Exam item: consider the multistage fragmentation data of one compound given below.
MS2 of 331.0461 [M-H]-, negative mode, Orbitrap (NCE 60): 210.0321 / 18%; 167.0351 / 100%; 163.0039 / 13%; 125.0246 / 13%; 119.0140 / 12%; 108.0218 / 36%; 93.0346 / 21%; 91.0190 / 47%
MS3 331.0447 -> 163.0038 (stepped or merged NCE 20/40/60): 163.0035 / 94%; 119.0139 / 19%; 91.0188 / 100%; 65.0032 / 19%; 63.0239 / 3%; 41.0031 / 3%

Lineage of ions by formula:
C16H11O8- -(C8H8O4)-> C8H3O4-
FORMULA	C16H12O8
SMILES	COC(=O)c1cc(O)c(C(=O)c2c(O)cccc2C(=O)O)c(O)c1
